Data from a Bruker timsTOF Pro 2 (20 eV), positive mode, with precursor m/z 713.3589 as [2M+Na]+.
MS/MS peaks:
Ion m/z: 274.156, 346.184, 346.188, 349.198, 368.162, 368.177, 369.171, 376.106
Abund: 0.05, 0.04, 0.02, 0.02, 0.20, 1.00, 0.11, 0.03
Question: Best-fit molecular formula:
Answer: C19H24FN3O2
Question: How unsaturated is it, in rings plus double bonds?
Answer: 9
